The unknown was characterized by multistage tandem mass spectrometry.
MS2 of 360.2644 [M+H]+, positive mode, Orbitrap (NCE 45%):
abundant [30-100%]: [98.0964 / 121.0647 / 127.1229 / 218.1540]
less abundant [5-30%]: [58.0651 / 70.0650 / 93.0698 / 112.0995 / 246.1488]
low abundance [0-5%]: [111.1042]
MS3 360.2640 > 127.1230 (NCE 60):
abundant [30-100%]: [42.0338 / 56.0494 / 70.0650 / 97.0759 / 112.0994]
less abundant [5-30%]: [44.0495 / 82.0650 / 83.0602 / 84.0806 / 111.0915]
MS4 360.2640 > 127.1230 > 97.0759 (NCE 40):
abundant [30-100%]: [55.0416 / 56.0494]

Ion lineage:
C21H34N3O2+ -(C14H19NO2)-> C7H15N2+ -(C2H6)-> C5H9N2+
FORMULA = C21H33N3O2
SMILES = Cc1ccccc1OCC(=O)N1CCC(CN2CCN(C)CC2C)CC1
